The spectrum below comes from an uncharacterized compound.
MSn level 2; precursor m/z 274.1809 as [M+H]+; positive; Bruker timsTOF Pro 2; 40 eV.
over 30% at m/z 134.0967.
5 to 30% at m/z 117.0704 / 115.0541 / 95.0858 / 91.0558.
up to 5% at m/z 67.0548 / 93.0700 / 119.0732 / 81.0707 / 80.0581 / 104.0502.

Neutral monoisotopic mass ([M+H]+): 274.1809 - 1.0073 = 273.1736 Da
Got 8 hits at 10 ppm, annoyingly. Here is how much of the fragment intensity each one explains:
C10H23N7S +0.2 ppm, 70%
C17H23NO2 +2.7 ppm, 95%
C7H21F2N7O2 +4.2 ppm, 59%
C10H20FN7O +8.4 ppm, 74%
The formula C17H23NO2 best accounts for the observed fragments, at +2.7 ppm and RDBE 7.
Given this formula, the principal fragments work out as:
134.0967 C9H12N+, loss of C8H12O2
117.0704 C9H9+, loss of C8H15NO2
115.0541 C9H7+, loss of C8H17NO2
95.0858 C7H11+, loss of C10H13NO2
93.0700 C7H9+, loss of C10H15NO2
91.0558 C7H7+, loss of C10H17NO2
67.0548 C5H7+, loss of C12H17NO2
The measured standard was 2-(1-hydroxycyclohexyl)-N-(1-phenylcyclopropyl)acetamide (C17H23NO2), SMILES O=C(CC1(O)CCCCC1)NC1(c2ccccc2)CC1.
